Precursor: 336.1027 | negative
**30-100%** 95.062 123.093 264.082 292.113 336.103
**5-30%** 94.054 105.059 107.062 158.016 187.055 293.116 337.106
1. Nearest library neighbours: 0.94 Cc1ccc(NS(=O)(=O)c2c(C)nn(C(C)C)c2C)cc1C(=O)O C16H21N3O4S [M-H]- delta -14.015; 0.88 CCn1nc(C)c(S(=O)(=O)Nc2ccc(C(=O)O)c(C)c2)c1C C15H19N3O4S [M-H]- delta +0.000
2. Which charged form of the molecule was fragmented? [M-H]-
3. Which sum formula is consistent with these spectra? C15H19N3O4S
4. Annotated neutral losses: CO2 (carbon dioxide) to 292.113
5. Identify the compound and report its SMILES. CCn1nc(C)c(S(=O)(=O)Nc2ccc(C)c(C(=O)O)c2)c1C
6. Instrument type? Bruker timsTOF Pro 2
7. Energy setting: stepped 20/40/60 eV
8. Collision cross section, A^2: 172.9
